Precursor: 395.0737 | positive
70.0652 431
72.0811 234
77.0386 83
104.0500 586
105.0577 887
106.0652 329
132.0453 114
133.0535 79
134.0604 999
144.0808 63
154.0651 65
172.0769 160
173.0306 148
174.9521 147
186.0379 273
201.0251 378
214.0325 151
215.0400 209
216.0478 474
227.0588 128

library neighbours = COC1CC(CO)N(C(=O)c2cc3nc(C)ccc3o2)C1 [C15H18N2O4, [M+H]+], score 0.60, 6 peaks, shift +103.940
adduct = [M+H]+
candidate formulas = C17H18N2O5S2 (+1.8 ppm), C15H20FO7PS (+3.3 ppm), C18H11FN6O2S (+4.1 ppm), C21H16ClN2O2P (+6.7 ppm); 220 CHNOPSFCl formulas within 10 ppm
formula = C17H18N2O5S2
fragments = 134.0604 C8H8NO+; 105.0577 C7H7N+; 104.0500 C7H6N+
diagnostic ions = 77.0386 = phenyl; 70.0652 = pyrrolinium (proline/pyrrolidine immonium)
smiles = C1CCCN1C(=O)c1cccc(C)c1NS(=O)(=O)c1csc(C(=O)O)c1
name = 4-{[2-methyl-6-(pyrrolidine-1-carbonyl)phenyl]sulfamoyl}thiophene-2-carboxylic acid
instrument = Bruker timsTOF Pro 2
collision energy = 60 eV
ccs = 186.1
